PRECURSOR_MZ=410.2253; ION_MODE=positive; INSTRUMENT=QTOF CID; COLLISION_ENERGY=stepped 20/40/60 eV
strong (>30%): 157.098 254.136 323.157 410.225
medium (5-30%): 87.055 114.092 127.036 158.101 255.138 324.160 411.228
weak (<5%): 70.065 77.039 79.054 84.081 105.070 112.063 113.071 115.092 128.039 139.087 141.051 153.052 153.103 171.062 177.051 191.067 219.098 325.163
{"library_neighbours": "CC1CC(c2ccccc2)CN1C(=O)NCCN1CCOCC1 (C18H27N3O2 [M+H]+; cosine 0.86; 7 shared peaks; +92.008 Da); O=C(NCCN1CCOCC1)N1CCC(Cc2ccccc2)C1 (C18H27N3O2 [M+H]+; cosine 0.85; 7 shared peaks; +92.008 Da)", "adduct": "[M+H]+", "candidate_formulas": "C21H29F2N3O3 (+0.8 ppm), C16H30ClF2N7O (+2.9 ppm), C16H32FN5O4S (+5.2 ppm); 64 CHNOPSFCl formulas within 10 ppm", "formula": "C21H29F2N3O3", "fragments": "323.157 C17H21F2N2O2+; 254.136 C14H18F2NO+; 157.098 C7H13N2O2+", "smiles": "c1(CC2(O)CC3CCC(C2)N3C(=O)NCCN2CCOCC2)ccc(F)cc1F"}
